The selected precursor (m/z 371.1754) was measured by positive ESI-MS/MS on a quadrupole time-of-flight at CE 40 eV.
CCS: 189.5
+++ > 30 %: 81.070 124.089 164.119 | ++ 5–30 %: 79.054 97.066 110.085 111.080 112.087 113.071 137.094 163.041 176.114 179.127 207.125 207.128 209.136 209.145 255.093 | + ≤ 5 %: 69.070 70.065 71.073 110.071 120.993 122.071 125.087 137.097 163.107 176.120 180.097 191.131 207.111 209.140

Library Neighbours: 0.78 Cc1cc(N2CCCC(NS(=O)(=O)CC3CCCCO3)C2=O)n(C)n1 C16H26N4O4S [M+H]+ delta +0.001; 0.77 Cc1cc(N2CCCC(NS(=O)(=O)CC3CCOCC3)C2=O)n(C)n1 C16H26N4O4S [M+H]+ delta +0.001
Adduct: [M+H]+
Formula: C16H26N4O4S
Fragments: 207.125 C10H15N4O+; 164.119 C9H14N3+; 113.071 C5H9N2O+; 97.066 C6H9O+; 81.070 C6H9+
Smiles: Cc1cc(N2CCCC(NS(=O)(=O)CCC3CCCO3)C2=O)n(C)n1
Name: N-[1-(1,3-dimethyl-1H-pyrazol-5-yl)-2-oxopiperidin-3-yl]-2-(oxolan-2-yl)ethane-1-sulfonamide
